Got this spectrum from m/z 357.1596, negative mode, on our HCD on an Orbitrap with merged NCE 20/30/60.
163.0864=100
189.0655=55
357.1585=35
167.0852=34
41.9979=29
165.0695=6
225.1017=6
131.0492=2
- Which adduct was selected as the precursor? [M-H]-
- Neutral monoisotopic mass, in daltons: 358.1681
- Formula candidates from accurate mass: C15H23F5N2O2 (-3.1 ppm), C23H22N2O2 (-3.5 ppm), C14H24FN6O2P (-3.8 ppm); 32 CHNOPSFCl formulas within 5 ppm
- Which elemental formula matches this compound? C23H22N2O2
- Anything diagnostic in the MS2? 41.9979 = cyanate
- Chemical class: Benzene and substituted derivatives / Diphenylmethanes
- Output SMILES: O=C(CCc1ccccc1)NNC(=O)C(c1ccccc1)c1ccccc1
